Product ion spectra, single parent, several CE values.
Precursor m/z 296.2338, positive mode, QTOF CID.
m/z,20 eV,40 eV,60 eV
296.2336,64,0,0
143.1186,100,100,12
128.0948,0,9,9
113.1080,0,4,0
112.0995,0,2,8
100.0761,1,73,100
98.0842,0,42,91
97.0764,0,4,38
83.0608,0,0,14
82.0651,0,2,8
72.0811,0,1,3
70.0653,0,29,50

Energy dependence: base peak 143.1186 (C7H15N2O+) at low CE -> 100.0761 (C5H10NO+) at high CE.
State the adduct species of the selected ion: [M+H]+
Provide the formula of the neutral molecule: C16H29N3O2
Name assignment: N-(cyclohex-1-en-1-yl)-N-ethyl-2-[4-(2-hydroxyethyl)piperazin-1-yl]acetamide
Which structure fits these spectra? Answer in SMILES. CCN(C(=O)CN1CCN(CCO)CC1)C1=CCCCC1
